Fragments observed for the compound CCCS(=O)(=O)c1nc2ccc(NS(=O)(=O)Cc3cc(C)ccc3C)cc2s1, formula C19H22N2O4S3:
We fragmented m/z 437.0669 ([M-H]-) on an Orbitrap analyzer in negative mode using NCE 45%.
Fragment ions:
strong (>30%): 147.001 254.018
medium (5-30%): 57.975 107.016 148.009 255.026
